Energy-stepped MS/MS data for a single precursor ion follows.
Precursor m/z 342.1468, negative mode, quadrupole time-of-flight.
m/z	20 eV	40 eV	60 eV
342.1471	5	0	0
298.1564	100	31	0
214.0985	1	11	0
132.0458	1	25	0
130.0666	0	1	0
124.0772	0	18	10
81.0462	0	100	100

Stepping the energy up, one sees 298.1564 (C17H20N3O2-) lose its lead to 81.0462 (C4H5N2-).
{"adduct": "[M-H]-", "fragments": "298.1564 C17H20N3O2-; 214.0985 C12H12N3O-; 132.0458 C8H6NO-; 124.0772 C7H10NO-; 81.0462 C4H5N2-", "formula": "C18H21N3O4", "smiles": "Cc1cc(C(=O)Nc2cccc(CC(=O)O)c2)n(C2CCOCC2)n1"}
